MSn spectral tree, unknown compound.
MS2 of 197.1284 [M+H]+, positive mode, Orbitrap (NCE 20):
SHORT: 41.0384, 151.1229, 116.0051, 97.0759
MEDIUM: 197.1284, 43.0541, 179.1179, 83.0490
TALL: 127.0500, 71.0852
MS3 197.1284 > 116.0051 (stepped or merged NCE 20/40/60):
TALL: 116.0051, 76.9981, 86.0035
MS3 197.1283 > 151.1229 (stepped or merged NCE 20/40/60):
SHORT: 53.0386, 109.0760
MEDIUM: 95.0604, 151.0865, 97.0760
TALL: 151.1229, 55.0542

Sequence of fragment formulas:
C10H17N2O2+ -(CH2O2)-> C9H15N2+
{"formula": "C10H16N2O2", "smiles": "Cc1c(C(=O)O)cnn1C(C)C(C)C"}
